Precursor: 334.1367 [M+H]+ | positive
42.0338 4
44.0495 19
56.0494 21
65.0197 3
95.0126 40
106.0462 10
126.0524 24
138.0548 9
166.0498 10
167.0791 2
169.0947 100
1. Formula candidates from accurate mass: C12H15N9O3 (-1.1 ppm), C12H20F5N3S (-1.2 ppm), C14H18F3N3O3 (-1.8 ppm), C15H22F2NO3P (-3.3 ppm), C12H18ClF2N7 (+4.2 ppm); 25 CHNOPSFCl formulas within 5 ppm
2. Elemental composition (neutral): C14H18F3N3O3
3. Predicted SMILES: CC(NC(=O)c1ccoc1)C(=O)N1CCN(CC(F)(F)F)CC1
4. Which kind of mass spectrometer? Orbitrap ID-X, MSn scans merged into one pseudo-MS2
5. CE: merged NCE 15/20/40/60
